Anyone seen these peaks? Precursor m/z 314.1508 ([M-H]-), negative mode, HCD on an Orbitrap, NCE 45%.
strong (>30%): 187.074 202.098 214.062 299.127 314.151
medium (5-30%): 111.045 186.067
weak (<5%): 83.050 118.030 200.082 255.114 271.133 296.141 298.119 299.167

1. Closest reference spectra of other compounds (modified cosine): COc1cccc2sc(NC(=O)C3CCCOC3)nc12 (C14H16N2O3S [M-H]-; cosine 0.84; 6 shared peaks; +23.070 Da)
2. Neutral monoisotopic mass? 315.1583
3. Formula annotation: C17H21N3O3
4. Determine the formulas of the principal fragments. 299.127 C16H17N3O3-; 214.062 C11H8N3O2-; 202.098 C11H12N3O-
5. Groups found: amide; methoxy; benzene ring; pyrazole
6. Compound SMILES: COc1cccc(-c2cc(NC(=O)C3CCOCC3)n(C)n2)c1
